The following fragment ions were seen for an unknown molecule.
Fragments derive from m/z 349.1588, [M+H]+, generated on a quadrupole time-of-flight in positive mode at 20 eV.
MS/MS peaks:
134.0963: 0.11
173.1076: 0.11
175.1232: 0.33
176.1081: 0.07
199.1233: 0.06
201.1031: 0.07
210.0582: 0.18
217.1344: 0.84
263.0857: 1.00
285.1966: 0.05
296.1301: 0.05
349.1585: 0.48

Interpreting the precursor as [M+H]+ gives M = 349.1588 - 1.0073, i.e. 348.1515 Da.
Candidates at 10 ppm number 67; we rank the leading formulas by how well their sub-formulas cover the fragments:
C18H24N2O3S +2.2 ppm, 98%
C12H25N6O2PS +5.1 ppm, 98%
C16H18F2N6O +1.5 ppm, 96%
C9H26FN6O3PS +1.9 ppm, 96%
C19H17FN6 +4.7 ppm, 96%
Parsimony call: C18H24N2O3S (+2.2 ppm, RDBE 8) beats C12H25N6O2PS, which covers the fragments equally but needs more heteroatom kinds.
Assigned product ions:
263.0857 C13H15N2O2S+, loss of C5H10O
217.1344 C13H17N2O+, loss of C5H8O2S
210.0582 C10H12NO2S+, loss of C8H13NO
176.1081 C11H14NO+, loss of C7H11NO2S
175.1232 C11H15N2+, loss of C7H10O3S
173.1076 C11H13N2+, loss of C7H12O3S
134.0963 C9H12N+, loss of C9H13NO3S
Bond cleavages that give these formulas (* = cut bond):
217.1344 *CC(=O)N(CCC#N)c1cccc(C)c1C
175.1232 *N(CCC#N)c1cccc(C)c1C
173.1076 *N(CCC#N)c1cccc(C)c1C
134.0963 *CN(*)c1cccc(C)c1C
The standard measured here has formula C18H24N2O3S and structure Cc1cccc(N(CCC#N)C(=O)CS(=O)(=O)C2CCCC2)c1C.
